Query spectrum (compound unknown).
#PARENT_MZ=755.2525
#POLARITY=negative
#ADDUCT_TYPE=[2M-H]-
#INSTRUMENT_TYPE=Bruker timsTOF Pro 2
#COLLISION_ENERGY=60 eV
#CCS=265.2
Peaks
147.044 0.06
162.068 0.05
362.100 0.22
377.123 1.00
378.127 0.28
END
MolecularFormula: C18H17F3N4O2. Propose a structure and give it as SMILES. Cc1cc(C(=O)NC(C)c2ccc(C(F)(F)F)cc2)c2c(=O)[nH]n(C)c2n1.
